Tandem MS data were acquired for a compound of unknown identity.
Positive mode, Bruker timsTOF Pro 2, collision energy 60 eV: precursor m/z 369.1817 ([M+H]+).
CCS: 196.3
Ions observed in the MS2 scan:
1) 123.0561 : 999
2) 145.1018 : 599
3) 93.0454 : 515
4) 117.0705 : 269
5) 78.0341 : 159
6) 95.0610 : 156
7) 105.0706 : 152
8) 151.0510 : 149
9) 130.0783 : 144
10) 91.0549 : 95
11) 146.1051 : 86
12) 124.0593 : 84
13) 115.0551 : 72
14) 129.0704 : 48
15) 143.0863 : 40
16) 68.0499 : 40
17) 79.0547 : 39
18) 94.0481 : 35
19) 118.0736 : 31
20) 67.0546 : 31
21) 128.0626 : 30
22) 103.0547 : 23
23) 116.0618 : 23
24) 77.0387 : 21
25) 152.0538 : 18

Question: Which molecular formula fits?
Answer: C21H24N2O4
Question: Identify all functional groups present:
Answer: ester; amide; benzene ring; pyridine
Question: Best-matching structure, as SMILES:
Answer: CCOC(=O)Cn1cccc(NC(=O)Cc2ccc3c(c2)CCCC3)c1=O
